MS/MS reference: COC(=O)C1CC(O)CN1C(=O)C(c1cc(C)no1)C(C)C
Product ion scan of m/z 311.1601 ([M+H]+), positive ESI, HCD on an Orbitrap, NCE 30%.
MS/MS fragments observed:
# MZ INTENSITY
1 251.1392 66
2 166.0862 30
3 146.0809 736
4 138.0911 339
5 128.0703 60
6 110.0961 24
7 100.0753 24
8 86.0597 999
9 82.0284 254
10 68.0491 95
